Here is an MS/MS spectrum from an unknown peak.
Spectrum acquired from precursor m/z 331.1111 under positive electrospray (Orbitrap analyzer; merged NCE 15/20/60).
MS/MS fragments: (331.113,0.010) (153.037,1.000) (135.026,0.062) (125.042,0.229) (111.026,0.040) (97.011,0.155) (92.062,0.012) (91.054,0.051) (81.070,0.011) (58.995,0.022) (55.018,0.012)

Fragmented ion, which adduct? [M+H-H2O]+. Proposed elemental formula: C17H20N2O4S. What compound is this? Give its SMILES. CCc1c(C(=O)NNC(=O)C2C3C=CC(C3)C2C(=O)O)csc1C.
